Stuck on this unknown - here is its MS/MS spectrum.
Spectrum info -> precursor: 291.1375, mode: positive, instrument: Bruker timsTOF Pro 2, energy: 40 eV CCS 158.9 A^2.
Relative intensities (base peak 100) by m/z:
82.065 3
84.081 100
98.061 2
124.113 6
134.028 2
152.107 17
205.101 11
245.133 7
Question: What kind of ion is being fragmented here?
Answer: [M+H]+
Question: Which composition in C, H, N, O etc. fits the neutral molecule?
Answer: C12H22N2O4S
Question: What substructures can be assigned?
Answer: amide, alcohol, sulfonamide, piperidine
Question: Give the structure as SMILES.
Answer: CC(C)(O)C(=O)N1CCCC(N2CCCS2(=O)=O)C1
